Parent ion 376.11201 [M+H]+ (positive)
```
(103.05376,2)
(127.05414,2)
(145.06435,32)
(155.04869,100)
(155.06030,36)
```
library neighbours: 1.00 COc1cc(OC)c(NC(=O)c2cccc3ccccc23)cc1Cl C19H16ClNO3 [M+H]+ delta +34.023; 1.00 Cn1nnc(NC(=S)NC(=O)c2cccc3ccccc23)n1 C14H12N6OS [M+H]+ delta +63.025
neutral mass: 375.1041
formula: C21H17N3O2S
fragments: 155.04869 C11H7O+
rdbe: 15
smiles: O=C(NCCNC(=O)c1cccc2ccccc12)c1nc2ccccc2s1
instrument: Orbitrap ID-X
collision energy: 60% (normalized)
